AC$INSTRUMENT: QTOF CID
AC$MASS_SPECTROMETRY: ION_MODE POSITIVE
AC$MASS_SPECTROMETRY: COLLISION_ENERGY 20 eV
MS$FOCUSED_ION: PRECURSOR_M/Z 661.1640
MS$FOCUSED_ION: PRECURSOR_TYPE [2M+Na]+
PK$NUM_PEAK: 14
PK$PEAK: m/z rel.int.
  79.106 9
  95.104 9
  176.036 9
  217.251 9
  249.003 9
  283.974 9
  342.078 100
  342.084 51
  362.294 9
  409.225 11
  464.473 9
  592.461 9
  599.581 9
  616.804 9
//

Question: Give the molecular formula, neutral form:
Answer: C16H17NO4S
Question: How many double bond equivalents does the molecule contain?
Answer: 9
Question: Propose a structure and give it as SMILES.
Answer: COC(=O)CC1(NC(=O)c2cc3ccc(OC)cc3s2)CC1
